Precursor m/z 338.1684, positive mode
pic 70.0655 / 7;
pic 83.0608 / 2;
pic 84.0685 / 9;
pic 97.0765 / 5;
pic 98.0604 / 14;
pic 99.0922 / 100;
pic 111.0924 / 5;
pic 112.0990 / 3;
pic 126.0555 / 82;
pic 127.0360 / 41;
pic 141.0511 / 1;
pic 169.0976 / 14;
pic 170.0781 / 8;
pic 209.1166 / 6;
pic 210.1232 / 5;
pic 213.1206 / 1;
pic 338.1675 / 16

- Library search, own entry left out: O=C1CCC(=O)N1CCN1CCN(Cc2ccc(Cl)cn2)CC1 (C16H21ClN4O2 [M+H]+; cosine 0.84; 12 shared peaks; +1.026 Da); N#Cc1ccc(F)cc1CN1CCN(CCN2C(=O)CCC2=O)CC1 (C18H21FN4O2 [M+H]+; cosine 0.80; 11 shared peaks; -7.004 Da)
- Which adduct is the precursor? [M+H]+
- exact_mass_neutral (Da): 337.1602
- Candidate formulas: C19H25ClFNO (+0.8 ppm), C9H23ClF3N7O (+1.9 ppm), C17H21F2N3O2 (+2.8 ppm), C13H28N3O3PS (+6.6 ppm); 35 CHNOPSFCl formulas within 10 ppm
- Formula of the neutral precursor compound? C17H21F2N3O2
- Fragmentation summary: 127.0360 C7H5F2+, 126.0555 C6H8NO2+, 99.0922 C5H11N2+
- Compound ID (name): 1-(2-{4-[(2,3-difluorophenyl)methyl]piperazin-1-yl}ethyl)pyrrolidine-2,5-dione
- Compound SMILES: O=C1CCC(=O)N1CCN1CCN(Cc2cccc(F)c2F)CC1
- MS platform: Bruker timsTOF Pro 2
- Which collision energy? 40 eV
- Collision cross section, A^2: 180.7
